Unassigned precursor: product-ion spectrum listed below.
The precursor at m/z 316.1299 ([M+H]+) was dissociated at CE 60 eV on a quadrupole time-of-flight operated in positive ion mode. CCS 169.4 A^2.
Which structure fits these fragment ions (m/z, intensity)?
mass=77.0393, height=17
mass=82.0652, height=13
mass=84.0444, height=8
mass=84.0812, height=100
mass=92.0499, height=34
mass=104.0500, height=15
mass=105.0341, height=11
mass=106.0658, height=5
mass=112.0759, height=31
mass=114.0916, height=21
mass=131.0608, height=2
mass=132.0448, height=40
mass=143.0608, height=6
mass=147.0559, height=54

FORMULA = C16H17N3O4
SMILES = O=C(O)C1CCCCN1C(=O)Cn1ncc(=O)c2ccccc21
